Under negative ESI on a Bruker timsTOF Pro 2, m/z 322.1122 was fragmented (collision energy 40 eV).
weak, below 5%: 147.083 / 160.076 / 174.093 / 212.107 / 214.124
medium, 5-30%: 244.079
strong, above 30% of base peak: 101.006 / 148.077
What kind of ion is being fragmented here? [M-H]-. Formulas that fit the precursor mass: C16H21NO4S (+1.1 ppm), C9H16ClF2N9 (+2.9 ppm), C11H21F4NO3S (+5.1 ppm); 44 CHNOPSFCl formulas within 10 ppm. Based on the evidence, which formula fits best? C16H21NO4S. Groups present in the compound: carboxylic acid; amide; benzene ring; piperidine. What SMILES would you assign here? CCc1ccccc1C(=O)N1CCC(C(=O)O)(S(C)=O)CC1.
